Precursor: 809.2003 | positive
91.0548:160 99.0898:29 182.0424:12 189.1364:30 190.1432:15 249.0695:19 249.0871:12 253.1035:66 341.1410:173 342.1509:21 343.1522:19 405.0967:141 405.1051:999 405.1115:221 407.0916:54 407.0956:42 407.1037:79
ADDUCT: [2M+H]+
NEUTRAL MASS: 404.0977
FORMULA: C18H20N4O3S2
DIAGNOSTIC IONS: 91.0548 = benzyl/tropylium
SMILES: O=c1[nH]c(CN2CCN(S(=O)(=O)Cc3ccccc3)CC2)nc2ccsc12
INSTRUMENT: Bruker timsTOF Pro 2
COLLISION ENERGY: stepped 20/40/60 eV
CCS: 260.4
